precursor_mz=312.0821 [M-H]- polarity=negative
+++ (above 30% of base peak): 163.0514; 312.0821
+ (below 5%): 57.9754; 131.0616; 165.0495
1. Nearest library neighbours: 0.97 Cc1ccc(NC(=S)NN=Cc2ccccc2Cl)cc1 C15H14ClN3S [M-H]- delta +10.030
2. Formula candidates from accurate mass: C16H12F5N (+1.2 ppm), C14H20NO3PS (-2.5 ppm), C16H15N3O2S (+2.8 ppm); 25 CHNOPSFCl formulas within 5 ppm
3. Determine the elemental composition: C16H15N3O2S
4. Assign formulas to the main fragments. 163.0514 C8H7N2O2-; 131.0616 C8H7N2-
5. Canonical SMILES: c1cc(C=NNC(=S)Nc2cccc(C)c2)cc2c1OCO2
6. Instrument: Orbitrap ID-X
7. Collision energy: 15% (normalized)
